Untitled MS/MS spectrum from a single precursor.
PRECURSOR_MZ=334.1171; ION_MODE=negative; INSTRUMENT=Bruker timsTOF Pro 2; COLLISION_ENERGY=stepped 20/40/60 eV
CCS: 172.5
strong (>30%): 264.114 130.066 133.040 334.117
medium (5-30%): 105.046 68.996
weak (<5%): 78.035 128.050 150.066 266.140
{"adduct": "[M-H]-", "formula": "C17H16F3N3O", "smiles": "O=C(NCc1cccnc1)NC1(C(F)(F)F)CCc2ccccc21", "name": "1-[(pyridin-3-yl)methyl]-3-[1-(trifluoromethyl)-2,3-dihydro-1H-inden-1-yl]urea"}
